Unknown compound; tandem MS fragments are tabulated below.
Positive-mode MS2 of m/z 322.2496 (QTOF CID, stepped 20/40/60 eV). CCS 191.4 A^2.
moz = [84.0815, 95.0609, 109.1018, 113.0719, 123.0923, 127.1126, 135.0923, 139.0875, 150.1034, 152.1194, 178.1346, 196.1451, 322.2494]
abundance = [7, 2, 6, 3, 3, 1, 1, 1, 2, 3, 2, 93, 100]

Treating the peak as [M+H]+ leaves a neutral of 322.2496 - 1.0073 = 321.2423 Da.
For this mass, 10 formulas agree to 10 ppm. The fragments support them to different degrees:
C18H31N3O2 +2.2 ppm, 100%
C11H28FN9O +7.0 ppm, 13%
C16H30F3N3 +9.8 ppm, 86%
m/z 113.0719 fits C18H31N3O2 (as C5H9N2O+) and rules out C16H30F3N3.
The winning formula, C18H31N3O2, shows a +2.2 ppm deviation and RDBE 5.
Fragment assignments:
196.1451 C10H18N3O+, loss of C8H14O
109.1018 C8H13+, loss of C10H19N3O2
84.0815 C5H10N+, loss of C13H22N2O2; tetrahydropyridinium (piperidine type)
Structure: CCC(CC(=O)N1CCC(c2ccnn2CCO)CC1)C(C)C (C18H31N3O2).
